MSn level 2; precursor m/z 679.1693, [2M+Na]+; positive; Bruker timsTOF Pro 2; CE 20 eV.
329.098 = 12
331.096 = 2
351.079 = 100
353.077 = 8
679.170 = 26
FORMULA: C14H17FN2O4S
PRECURSOR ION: C28H34F2N4NaO8S2+
